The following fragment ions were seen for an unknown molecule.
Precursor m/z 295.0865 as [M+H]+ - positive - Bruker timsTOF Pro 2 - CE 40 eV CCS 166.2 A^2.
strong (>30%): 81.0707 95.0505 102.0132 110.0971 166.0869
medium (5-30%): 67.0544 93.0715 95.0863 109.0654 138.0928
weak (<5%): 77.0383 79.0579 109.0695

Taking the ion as [M+H]+, the neutral mass is 295.0865 - 1.0073 = 294.0792 Da.
formula_candidates=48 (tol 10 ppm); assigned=C12H14N4O3S; error=+1.9 ppm; rdbe=8
Fragment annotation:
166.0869 C9H12NO2+, loss of C3H3N3OS
138.0928 C8H12NO+, loss of C4H3N3O2S
110.0971 C7H12N+, loss of C5H3N3O3S
102.0132 C2H4N3S+, loss of C10H11NO3
95.0863 C7H11+, loss of C5H4N4O3S
95.0505 C6H7O+, loss of C6H8N4O2S
81.0707 C6H9+, loss of C6H6N4O3S
Matched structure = 2-(1,3-dioxo-octahydro-1H-isoindol-2-yl)-N-(1,3,4-thiadiazol-2-yl)acetamide, C12H14N4O3S, N(C(=O)CN1C(=O)C2CCCCC2C1=O)c1nncs1
